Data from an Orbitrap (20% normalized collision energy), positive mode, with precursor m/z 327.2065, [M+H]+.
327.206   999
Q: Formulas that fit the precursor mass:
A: C20H26N2O2 (-0.6 ppm), C11H28FN6O2P (-1.0 ppm), C15H26F4N2O (+3.4 ppm), C15H29F3N2S (-3.5 ppm); 13 CHNOPSFCl formulas within 5 ppm
Q: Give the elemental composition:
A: C20H26N2O2
